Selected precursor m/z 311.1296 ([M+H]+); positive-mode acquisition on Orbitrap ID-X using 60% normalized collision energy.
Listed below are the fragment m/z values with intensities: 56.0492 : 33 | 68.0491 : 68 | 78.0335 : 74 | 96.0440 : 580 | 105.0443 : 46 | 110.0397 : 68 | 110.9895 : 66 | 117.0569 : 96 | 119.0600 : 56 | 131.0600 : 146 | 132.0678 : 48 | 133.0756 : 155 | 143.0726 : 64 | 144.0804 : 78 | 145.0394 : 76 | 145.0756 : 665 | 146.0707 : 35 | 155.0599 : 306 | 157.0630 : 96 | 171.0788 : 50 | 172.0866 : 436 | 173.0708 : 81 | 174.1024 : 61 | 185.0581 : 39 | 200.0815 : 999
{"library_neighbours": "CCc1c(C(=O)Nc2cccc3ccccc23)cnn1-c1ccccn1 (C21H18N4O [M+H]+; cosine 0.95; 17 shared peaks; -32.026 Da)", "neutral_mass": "310.1230", "formula": "C17H15FN4O", "fragments": "200.0815 C11H10N3O+; 172.0866 C10H10N3+; 157.0630 C9H7N3+; 155.0599 C10H7N2+; 78.0335 C5H4N+", "smiles": "c1(F)cccc(NC(=O)c2cnn(-c3ccccn3)c2CC)c1"}
